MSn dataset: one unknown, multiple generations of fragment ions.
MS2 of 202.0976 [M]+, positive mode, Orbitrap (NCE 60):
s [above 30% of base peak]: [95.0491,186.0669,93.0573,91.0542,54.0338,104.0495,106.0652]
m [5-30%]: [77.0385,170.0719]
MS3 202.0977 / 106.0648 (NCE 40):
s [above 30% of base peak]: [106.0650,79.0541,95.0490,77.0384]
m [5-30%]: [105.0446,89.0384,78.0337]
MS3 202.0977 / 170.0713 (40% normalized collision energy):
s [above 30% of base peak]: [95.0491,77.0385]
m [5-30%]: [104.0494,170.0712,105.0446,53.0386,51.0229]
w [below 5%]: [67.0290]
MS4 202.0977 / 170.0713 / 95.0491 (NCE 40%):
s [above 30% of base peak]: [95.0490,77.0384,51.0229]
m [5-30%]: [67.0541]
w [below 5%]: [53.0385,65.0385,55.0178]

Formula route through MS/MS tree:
C11H12N3O+, minus CH4O gives C10H8N3+
What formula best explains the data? C11H12N3O+. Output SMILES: COc1cc(N)cn[n+]1-c1ccccc1. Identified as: amezinium.
